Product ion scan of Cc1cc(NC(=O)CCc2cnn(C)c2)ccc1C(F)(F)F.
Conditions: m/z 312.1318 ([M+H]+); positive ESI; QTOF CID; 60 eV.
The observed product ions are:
95.061 999
106.066 129
107.073 75
109.045 65
109.076 21
156.062 265
159.042 22
161.045 24
Collision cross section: 181.0
